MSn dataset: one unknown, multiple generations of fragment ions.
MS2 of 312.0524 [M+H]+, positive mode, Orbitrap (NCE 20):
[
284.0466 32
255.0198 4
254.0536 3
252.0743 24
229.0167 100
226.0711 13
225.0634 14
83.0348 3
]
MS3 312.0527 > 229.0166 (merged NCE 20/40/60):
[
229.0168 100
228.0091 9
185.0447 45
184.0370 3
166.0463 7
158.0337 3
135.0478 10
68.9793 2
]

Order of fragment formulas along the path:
C12H9F3N5S+ -(C2H3N4)-> C10H6F3NS+
{"formula": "C12H8F3N5S", "smiles": "Cn1nnnc1Sc1ccnc2cc(C(F)(F)F)ccc12"}
